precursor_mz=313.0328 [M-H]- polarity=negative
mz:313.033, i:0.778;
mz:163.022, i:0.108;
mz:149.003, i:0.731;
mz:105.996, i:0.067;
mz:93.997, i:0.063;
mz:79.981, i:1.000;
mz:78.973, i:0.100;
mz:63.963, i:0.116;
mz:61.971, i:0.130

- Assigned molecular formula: C12H14N2O4S2
- Key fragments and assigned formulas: 149.003 C3H5N2O3S-; 79.981 H2NO2S-; 61.971 NOS-
- SMILES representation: Cc1ccc(-c2ccc(C(=O)NCCS(N)(=O)=O)s2)o1
- Putative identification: 5-(5-methylfuran-2-yl)-N-(2-sulfamoylethyl)thiophene-2-carboxamide
- Instrument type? Bruker timsTOF Pro 2
- Energy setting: stepped 20/40/60 eV
- Collision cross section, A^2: 178.0
